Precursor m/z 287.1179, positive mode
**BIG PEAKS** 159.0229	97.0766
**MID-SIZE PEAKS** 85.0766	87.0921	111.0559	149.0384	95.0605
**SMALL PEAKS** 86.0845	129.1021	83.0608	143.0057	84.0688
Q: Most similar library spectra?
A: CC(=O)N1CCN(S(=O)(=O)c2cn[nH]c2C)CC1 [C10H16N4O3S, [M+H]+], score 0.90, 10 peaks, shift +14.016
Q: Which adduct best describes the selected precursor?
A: [M+H]+
Q: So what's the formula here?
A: C11H18N4O3S
Q: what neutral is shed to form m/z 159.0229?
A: C6H12N2O
Q: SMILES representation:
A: CC(=O)N1CCN(S(=O)(=O)c2c(C)n[nH]c2C)CC1
Q: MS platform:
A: Bruker timsTOF Pro 2
Q: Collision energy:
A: 40 eV
Q: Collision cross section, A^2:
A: 162.3
